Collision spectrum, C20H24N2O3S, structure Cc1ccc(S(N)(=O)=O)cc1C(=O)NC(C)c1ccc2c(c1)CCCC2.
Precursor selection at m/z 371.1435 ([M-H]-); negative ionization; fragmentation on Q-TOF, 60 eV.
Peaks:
mz_values: [61.9709, 63.9637, 79.9818, 106.0660, 170.0280]
intensity_values: [13, 8, 100, 2, 3]
Ion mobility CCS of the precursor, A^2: 197.3
